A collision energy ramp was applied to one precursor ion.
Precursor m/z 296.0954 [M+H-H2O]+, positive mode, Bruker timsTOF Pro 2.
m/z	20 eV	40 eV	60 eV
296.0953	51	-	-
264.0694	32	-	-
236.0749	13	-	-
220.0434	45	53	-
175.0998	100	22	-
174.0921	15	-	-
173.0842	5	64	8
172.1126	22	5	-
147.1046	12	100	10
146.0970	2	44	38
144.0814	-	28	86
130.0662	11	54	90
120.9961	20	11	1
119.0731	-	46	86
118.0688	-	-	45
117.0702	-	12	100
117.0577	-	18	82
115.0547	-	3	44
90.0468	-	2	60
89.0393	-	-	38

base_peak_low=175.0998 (C11H13NO+); base_peak_high=117.0702 (C9H9+)
fragments: 264.0694 C13H14NO3S+; 236.0749 C12H14NO2S+; 220.0434 C11H10NO2S+; 175.0998 C11H13NO+; 174.0921 C11H12NO+; 173.0842 C11H11NO+; 147.1046 C10H13N+; 146.0970 C10H12N+
formula: C14H19NO5S
smiles: COCCS(=O)(=O)Nc1cc2c(cc1C(=O)O)CCCC2
